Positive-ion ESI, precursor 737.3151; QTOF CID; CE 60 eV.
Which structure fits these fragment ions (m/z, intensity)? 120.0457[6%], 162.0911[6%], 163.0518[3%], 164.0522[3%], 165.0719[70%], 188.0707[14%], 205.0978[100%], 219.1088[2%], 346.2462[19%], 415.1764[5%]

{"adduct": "[2M+H]+", "formula": "C21H21FN2O3", "groups": "amide; benzene ring; aryl fluoride", "smiles": "O=C(NC1CCCOc2c(F)cccc21)c1ccc(NC(=O)C2CC2)cc1"}
